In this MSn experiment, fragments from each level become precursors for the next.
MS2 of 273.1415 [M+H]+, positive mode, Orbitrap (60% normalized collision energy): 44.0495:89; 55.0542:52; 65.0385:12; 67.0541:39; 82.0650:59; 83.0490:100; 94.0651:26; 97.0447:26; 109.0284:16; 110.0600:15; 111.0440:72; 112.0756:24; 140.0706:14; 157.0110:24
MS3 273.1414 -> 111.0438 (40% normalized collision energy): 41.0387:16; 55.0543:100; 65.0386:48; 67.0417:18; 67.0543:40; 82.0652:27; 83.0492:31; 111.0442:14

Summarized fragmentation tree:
C13H19F2N2O2+ -(C7H12F2N2)-> C6H7O2+
What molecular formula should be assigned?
C13H18F2N2O2
Proposed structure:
O=C(NC1CC2(C1)CC2(F)F)C12CNCC1COC2
